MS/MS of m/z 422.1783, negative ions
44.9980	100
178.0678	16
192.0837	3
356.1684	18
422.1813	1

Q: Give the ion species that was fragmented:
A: [M+HCOO]-
Q: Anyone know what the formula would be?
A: C21H25F2NO3
Q: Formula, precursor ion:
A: C22H26F2NO5-
Q: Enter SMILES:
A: CC(C)Oc1ccc(C(O)CNC(=O)CC(C)c2ccc(F)cc2F)cc1
Q: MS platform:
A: Orbitrap ID-X
Q: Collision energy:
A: 15% (normalized)
